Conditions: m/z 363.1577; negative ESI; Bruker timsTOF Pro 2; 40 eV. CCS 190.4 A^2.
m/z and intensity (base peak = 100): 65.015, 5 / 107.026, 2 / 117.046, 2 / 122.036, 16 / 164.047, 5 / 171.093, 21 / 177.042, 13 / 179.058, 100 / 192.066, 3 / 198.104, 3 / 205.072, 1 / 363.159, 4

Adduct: [M-H]-
Neutral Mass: 364.1648
Precursor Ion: C19H19N6O2-
Fragments: 198.104 C12H12N3-, 179.058 C7H7N4O2-, 177.042 C7H5N4O2-, 171.093 C11H11N2-, 164.047 C7H6N3O2-, 122.036 C5H4N3O-
Formula: C19H20N6O2
Rdbe: 13
Groups: aniline nitrogen, nitrile, benzene ring, piperidine, imidazole, pyrimidine
Smiles: Cn1c(N2CCC(c3nc4ccccc4[nH]3)CC2)c(C#N)c(=O)n(C)c1=O
